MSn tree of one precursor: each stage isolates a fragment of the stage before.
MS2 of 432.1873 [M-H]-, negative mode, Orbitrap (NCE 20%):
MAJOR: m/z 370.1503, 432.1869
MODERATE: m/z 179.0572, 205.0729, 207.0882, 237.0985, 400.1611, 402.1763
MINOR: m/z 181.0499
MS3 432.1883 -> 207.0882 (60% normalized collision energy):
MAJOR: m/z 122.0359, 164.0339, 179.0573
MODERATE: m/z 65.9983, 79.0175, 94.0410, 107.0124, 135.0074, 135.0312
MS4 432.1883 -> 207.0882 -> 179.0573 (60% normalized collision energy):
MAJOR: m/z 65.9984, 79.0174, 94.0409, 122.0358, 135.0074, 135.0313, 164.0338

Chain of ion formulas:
C20H26N5O6- -(C11H15NO4)-> C9H11N4O2- -(C2H4)-> C7H7N4O2-
Formula	C20H27N5O6
Smiles	N(c1nc2c(c(=O)n(C)c(=O)n2C)n1CCOC)C(CO)c1ccc(OC)c(OC)c1
Name	Sdz mks 492
